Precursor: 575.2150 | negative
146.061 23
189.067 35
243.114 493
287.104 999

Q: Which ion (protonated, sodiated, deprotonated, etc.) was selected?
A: [2M-H]-
Q: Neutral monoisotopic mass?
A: 288.1110
Q: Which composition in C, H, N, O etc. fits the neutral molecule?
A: C15H16N2O4
Q: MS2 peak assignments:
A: 287.104 C15H15N2O4-, 243.114 C14H15N2O2-, 189.067 C10H9N2O2-
Q: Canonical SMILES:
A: OC(=O)C1CCN(C(=O)c2ccc3c(c2)CCC(=O)N3)C1
Q: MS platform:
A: Bruker timsTOF Pro 2
Q: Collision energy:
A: 40 eV
Q: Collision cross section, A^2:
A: 225.0
